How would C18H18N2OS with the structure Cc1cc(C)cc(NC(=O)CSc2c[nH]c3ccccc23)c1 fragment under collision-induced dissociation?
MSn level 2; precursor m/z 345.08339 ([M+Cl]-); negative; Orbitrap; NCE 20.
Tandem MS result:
intermediate [5–30 %]: [116.05024 [C8H6N-] / 147.01514 [C8H5NS-]]
dominant [> 30 %]: [309.10654 [C18H17N2OS-]]
